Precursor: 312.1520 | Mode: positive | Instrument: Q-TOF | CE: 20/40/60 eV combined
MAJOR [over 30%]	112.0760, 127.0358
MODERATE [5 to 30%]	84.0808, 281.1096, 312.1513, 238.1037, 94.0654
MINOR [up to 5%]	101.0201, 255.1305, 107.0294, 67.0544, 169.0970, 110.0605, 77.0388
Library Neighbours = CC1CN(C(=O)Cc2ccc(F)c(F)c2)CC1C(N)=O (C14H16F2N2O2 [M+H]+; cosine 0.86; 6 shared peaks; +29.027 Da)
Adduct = [M+H]+
Candidate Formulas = C15H19F2N3O2 (+0.6 ppm), C18H18FN3O (+4.3 ppm), C13H24F2NO3P (-4.7 ppm), C21H17N3 (+8.0 ppm); 27 CHNOPSFCl formulas within 10 ppm
Formula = C15H19F2N3O2
Precursor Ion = C15H20F2N3O2+
Fragments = 127.0358 C7H5F2+; 112.0760 C6H10NO+; 84.0808 C5H10N+
Smiles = CNC(=O)N1CCC(C(=O)NCc2ccc(F)cc2F)CC1
